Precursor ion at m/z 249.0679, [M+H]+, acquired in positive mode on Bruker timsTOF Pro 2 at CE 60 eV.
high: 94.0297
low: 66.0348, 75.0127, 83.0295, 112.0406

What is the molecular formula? C12H9FN2O3. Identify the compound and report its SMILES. O=C(Nc1cccc(O)c1F)c1ncccc1O.
